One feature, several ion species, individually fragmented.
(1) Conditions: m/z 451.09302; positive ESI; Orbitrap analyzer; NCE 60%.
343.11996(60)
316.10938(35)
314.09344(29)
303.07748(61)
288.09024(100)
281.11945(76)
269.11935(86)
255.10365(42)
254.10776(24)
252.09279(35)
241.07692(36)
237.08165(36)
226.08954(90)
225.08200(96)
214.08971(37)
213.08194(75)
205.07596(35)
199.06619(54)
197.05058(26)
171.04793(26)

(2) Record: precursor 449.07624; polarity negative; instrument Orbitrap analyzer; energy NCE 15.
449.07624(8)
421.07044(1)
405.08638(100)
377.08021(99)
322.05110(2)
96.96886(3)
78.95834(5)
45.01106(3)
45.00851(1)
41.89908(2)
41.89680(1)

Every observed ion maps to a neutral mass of 450.0857 from 451.09302 as [M+H]+, 450.0835 from 449.07624 as [M-H]-.
1. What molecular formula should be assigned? C17H16FN6O6P
2. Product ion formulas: from the [M-H]- precursor, 405.08638 C16H15FN6O4P-
3. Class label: Phenylpyridines
4. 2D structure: n1nc(-c2ccc(-c3ccc(N4CC(COP(=O)(O)O)OC4=O)cc3F)cn2)nn1C
5. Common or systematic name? Tedizolid phosphate
